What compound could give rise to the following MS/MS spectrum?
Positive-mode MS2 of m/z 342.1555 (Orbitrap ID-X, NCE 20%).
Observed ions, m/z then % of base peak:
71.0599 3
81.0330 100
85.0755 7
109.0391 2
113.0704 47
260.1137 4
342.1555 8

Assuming [M+H]+, what neutral mass results? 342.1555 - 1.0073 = 341.1482 Da.
Searched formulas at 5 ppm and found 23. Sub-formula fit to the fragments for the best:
C13H23F3N3O2P +0.7 ppm, 100%
C12H20ClN9O +0.8 ppm, 100%
C11H20N9O2P +1.4 ppm, 100%
C17H19N5O3 -1.7 ppm, 100%
Result: C17H19N5O3 (-1.7 ppm, RDBE 11). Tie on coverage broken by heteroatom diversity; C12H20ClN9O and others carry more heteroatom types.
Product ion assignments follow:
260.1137 C12H14N5O2+, loss of C5H6O
113.0704 C5H9N2O+, loss of C12H11N3O2
85.0755 C4H9N2+, loss of C13H11N3O3
81.0330 C5H5O+, loss of C12H15N5O2
Fragment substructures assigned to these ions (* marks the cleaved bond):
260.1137 *N1CCN(C(=O)c2cc(-c3ccn(C)n3)on2)CC1
113.0704 *C(=O)N1CCN(*)CC1
85.0755 *N1CCN(*)CC1
81.0330 *Cc1ccco1
Identification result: 1-[(furan-2-yl)methyl]-4-[5-(1-methyl-1H-pyrazol-3-yl)-1,2-oxazole-3-carbonyl]piperazine (C17H19N5O3) with SMILES Cn1ccc(-c2cc(C(=O)N3CCN(Cc4ccco4)CC3)no2)n1.
